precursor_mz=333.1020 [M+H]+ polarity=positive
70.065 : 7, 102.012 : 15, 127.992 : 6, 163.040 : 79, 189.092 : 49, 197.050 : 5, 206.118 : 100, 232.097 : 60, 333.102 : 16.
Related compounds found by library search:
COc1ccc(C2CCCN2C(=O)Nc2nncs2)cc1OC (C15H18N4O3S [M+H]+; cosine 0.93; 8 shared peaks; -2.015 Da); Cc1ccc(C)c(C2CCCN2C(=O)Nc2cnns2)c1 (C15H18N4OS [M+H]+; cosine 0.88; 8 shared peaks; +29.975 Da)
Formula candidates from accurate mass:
C15H16N4O3S (+1.2 ppm), C12H23ClFO5P (-2.5 ppm), C13H23Cl2FO4 (-3.1 ppm), C9H19Cl2FN6O2 (+5.0 ppm), C13H21ClF3O2P (+8.3 ppm); 80 CHNOPSFCl formulas within 10 ppm
Write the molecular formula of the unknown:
C15H16N4O3S
Structural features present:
urea, benzene ring, pyrrolidine
Structural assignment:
C1CC(c2ccc3c(c2)OCCO3)N(C(=O)Nc2nncs2)C1
MS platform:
Bruker timsTOF Pro 2
Energy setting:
20 eV
CCS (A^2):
171.7
